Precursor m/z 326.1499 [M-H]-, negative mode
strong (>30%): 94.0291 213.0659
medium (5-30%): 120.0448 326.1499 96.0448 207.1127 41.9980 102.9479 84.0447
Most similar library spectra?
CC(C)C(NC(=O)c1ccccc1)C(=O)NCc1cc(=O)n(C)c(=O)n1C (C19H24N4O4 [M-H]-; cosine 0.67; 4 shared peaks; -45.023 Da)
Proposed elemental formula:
C18H21N3O3
Fragment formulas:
213.0659 C12H9N2O2-; 207.1127 C11H15N2O2-; 120.0448 C7H6NO-; 96.0448 C5H6NO-; 94.0291 C5H4NO-
Informative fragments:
41.9980 = cyanate
Functional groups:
amide; tertiary amine; benzene ring; pyridine; morpholine
Resolved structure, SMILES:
O=C(Nc1ccccc1)c1ccc(=O)n(CCN2CCOCC2)c1
Compound:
1-[2-(MORPHOLIN-4-YL)ETHYL]-6-OXO-N-PHENYL-1,6-DIHYDROPYRIDINE-3-CARBOXAMIDE
MS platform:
Orbitrap ID-X
CE:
NCE 45
